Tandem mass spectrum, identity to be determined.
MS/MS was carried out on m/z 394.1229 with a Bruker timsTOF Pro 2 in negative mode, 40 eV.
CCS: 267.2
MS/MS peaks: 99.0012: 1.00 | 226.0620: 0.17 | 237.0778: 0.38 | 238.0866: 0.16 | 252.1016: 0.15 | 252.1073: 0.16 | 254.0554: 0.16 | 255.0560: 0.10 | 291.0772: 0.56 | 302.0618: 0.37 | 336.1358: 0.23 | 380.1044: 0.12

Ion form [M-H]-; neutral M computed as 394.1229 + 1.0073 = 395.1302.
141 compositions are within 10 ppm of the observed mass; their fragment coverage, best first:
C21H21N3O3S -0.5 ppm, 100%
C11H19F2N9O3S +0.5 ppm, 100%
C14H21N9OS2 -2.2 ppm, 100%
Coverage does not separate C21H21N3O3S from C14H21N9OS2; the formula is C21H21N3O3S (-0.5 ppm, RDBE 13).
Working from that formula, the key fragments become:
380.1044 C20H18N3O3S-, loss of CH2
252.1016 C16H14NO2-, loss of C5H6N2OS
238.0866 C15H12NO2-, loss of C6H8N2OS
99.0012 C3H3N2S-, loss of C18H17NO3
Conclusion: 6,7-dimethoxy-1-phenyl-N-(1,3-thiazol-2-yl)-1,2,3,4-tetrahydroisoquinoline-2-carboxamide, C21H21N3O3S, c1cccc(C2c3cc(OC)c(OC)cc3CCN2C(=O)Nc2nccs2)c1.
